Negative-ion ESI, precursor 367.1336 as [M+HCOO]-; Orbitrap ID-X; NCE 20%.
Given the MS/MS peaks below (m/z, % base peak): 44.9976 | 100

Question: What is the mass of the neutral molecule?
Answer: 322.1354
Question: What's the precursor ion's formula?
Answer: C15H17F2N6O3-
Question: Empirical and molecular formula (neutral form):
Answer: C14H16F2N6O
Question: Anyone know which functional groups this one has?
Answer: amide; pyrazole
Question: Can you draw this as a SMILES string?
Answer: CN(C(=O)c1cn(C)nc1C(F)F)C1CN(c2cnccn2)C1
